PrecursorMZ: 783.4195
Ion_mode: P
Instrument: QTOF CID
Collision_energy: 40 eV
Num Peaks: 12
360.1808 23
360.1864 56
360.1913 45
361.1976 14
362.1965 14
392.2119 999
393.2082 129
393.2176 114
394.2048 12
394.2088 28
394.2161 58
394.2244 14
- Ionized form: [2M+H]+
- what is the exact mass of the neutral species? 391.2042
- Determine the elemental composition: C19H29N5O2S
- Structure, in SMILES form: COC(C)c1nc(CN2CCCN(C(=O)c3ccn(C(C)C)n3)CC2)cs1
